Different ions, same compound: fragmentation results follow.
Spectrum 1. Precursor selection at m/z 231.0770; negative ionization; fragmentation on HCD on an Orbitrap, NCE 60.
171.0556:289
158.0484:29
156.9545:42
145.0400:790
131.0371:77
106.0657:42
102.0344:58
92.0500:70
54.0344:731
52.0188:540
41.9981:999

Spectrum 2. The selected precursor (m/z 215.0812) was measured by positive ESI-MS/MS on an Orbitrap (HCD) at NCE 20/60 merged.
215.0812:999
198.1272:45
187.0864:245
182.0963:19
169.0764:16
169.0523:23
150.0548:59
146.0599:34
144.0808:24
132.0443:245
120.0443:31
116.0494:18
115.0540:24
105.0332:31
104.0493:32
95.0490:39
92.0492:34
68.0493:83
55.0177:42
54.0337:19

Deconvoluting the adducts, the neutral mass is 232.0843 from 231.0770 as [M-H]-; 232.0845 from 215.0812 as [M+H-H2O]+.
{"formula": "C12H12N2O3", "fragments": "from the [M+H-H2O]+ precursor, 187.0864 C11H11N2O+, 55.0177 C3H3O+", "smiles": "Cn1c(CCC(=O)O)nc(=O)c2ccccc21"}
